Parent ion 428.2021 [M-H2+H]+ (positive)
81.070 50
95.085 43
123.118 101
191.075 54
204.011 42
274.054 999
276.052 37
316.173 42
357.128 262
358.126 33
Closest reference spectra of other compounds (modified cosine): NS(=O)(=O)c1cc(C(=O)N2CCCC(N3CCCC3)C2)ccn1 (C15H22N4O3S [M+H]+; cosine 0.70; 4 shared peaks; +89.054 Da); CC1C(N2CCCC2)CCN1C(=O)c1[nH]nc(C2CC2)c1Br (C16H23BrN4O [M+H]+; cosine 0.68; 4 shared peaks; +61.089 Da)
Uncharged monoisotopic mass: 429.2086
Give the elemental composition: C23H31N3O3S
Can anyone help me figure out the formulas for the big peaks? 357.128 C19H21N2O3S+, 274.054 C14H12NO3S+, 204.011 C10H6NO2S+, 123.118 C9H15+, 95.085 C7H11+, 81.070 C6H9+
In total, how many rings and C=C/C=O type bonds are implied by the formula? 10
Substructures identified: amide; secondary amine; aniline nitrogen; sulfonamide; benzene ring; piperidine
Structural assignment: Cc1cccc(NS(=O)(=O)c2cccc(C(=O)NC3CC(C)(C)NC(C)(C)C3)c2)c1
Instrument: Bruker timsTOF Pro 2
Collision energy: 40 eV
Collision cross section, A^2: 201.9
